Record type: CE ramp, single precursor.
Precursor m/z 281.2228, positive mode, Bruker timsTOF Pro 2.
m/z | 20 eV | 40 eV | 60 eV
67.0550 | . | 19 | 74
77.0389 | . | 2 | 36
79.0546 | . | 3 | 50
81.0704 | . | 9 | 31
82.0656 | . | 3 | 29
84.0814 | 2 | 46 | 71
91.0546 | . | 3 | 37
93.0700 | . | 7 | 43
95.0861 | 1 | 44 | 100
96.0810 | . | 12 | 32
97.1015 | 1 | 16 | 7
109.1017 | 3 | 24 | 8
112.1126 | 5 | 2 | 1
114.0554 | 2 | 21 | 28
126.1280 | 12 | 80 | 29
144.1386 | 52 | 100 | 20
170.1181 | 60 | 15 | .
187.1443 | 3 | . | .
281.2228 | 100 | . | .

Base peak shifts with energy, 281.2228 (C16H29N2O2+) first, then 95.0861 (C7H11+) at the top of the ramp.
1. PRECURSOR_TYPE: [M+H]+
2. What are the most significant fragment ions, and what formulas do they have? 170.1181 C9H16NO2+; 144.1386 C8H18NO+; 126.1280 C8H16N+; 109.1017 C8H13+; 97.1015 C7H13+; 96.0810 C6H10N+; 95.0861 C7H11+; 93.0700 C7H9+
3. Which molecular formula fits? C16H28N2O2
4. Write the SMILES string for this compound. CCC1(CO)CCN(C(=O)NCC2=CCCCC2)CC1
